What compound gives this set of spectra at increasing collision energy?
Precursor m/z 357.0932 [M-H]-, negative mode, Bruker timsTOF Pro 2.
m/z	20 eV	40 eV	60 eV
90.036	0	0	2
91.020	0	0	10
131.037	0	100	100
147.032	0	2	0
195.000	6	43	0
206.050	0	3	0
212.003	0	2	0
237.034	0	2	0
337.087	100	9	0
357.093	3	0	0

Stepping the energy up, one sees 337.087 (C15H17N2O5S-) lose its lead to 131.037 (C8H5NO-).
Give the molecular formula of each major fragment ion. 337.087 C15H17N2O5S-; 131.037 C8H5NO-. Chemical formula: C15H19FN2O5S. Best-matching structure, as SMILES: CC(=O)Nc1cc(S(=O)(=O)N2CCOCC23CCOC3)ccc1F.
